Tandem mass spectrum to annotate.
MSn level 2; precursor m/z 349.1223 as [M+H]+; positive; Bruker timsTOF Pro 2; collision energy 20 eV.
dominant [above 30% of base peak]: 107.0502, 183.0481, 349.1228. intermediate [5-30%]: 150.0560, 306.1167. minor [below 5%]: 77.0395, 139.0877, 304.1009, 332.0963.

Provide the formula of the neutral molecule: C17H20N2O4S. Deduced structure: CCS(=O)(=O)c1ccc(CNC(=O)c2coc(CC3CC3)n2)cc1. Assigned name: 2-(cyclopropylmethyl)-N-{[4-(ethanesulfonyl)phenyl]methyl}-1,3-oxazole-4-carboxamide.
